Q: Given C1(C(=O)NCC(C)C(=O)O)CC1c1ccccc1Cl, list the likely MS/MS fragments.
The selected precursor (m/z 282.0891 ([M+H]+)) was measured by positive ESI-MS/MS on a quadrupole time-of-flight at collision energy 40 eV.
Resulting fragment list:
115.0554	15
116.0631	12
143.0501	5
144.0580	100
151.0319	3
161.0163	7
179.0265	5
CCS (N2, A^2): 161.1
